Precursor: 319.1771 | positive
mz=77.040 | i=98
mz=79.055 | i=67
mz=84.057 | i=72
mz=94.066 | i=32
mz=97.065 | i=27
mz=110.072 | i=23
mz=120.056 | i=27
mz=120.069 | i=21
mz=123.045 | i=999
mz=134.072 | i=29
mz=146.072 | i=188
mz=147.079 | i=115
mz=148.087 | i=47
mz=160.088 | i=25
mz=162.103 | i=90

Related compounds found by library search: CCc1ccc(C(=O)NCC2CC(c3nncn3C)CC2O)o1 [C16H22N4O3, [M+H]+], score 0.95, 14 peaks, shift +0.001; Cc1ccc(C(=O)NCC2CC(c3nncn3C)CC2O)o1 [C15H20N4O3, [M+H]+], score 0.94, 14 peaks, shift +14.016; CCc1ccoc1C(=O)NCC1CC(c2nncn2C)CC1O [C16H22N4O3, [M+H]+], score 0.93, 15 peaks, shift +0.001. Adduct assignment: [M+H]+. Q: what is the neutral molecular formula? C16H22N4O3. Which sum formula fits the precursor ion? C16H23N4O3+. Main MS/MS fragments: 162.103 C9H12N3+; 146.072 C8H8N3+; 123.045 C7H7O2+; 84.057 C3H6N3+; 77.040 C6H5+. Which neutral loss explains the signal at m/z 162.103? C7H11NO3. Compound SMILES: Cc1cc(C(=O)NCC2CC(c3nncn3C)CC2O)oc1C. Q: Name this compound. N-{[(1R,2R,4S)-2-hydroxy-4-(4-methyl-4H-1,2,4-triazol-3-yl)cyclopentyl]methyl}-4,5-dimethylfuran-2-carboxamide. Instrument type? Bruker timsTOF Pro 2. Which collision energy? 60 eV. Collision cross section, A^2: 179.4.
